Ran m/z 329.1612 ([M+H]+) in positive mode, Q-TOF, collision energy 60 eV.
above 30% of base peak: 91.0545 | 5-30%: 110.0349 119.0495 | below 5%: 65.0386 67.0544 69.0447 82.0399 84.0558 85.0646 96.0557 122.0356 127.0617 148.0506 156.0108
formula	C17H20N4O3
groups	urea; benzene ring; pyrazole
smiles	O=C(Nc1cnn(CC2CCCO2)c1)NC1COc2ccccc21
